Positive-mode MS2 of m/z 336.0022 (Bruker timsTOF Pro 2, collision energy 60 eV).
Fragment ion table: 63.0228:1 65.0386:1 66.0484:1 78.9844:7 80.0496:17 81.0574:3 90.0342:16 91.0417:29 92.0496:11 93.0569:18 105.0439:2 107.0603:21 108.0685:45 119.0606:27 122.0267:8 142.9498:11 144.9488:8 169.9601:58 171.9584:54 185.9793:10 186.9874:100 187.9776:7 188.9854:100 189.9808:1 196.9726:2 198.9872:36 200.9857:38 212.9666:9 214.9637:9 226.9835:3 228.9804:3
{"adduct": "[M+H]+", "formula": "C10H14BrN3O3S", "groups": "amide, sulfonamide, pyridine, aryl bromide", "smiles": "Cc1ccnc(NC(=O)CN(C)S(C)(=O)=O)c1Br"}
